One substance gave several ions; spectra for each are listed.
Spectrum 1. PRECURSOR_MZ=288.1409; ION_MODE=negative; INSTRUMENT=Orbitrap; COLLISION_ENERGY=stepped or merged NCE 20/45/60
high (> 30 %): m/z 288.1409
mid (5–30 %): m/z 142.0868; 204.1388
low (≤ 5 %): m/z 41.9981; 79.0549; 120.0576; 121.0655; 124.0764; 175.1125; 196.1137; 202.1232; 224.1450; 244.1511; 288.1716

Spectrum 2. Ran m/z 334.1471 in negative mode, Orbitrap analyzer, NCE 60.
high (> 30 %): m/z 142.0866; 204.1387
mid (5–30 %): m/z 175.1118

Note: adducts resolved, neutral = 289.1482 from 288.1409 as [M-H]-, 289.1489 from 334.1471 as [M+HCOO]-.
1. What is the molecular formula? C14H21F2NO3
2. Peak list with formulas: from the [M+HCOO]- precursor, 204.1387 C13H18NO-
3. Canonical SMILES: C1CN(C(=O)C2CCC(F)(F)CC2)CCC1CC(=O)O
